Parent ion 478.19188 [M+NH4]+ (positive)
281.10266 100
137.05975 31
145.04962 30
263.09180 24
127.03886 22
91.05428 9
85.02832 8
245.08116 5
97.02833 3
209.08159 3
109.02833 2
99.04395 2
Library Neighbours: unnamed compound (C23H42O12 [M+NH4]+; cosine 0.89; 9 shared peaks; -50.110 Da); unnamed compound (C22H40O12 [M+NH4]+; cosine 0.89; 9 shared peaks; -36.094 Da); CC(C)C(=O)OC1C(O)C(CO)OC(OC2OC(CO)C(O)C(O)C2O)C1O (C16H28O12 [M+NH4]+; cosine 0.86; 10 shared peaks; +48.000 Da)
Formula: C20H28O12
Class: Organic oxygen compounds > Organooxygen compounds > Carbohydrates and carbohydrate conjugates
Smiles: OC1C(O)C(COC(=O)Cc2ccccc2)OC(OC2OC(CO)C(O)C(O)C2O)C1O
Instrument: Orbitrap ID-X
Collision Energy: NCE 20
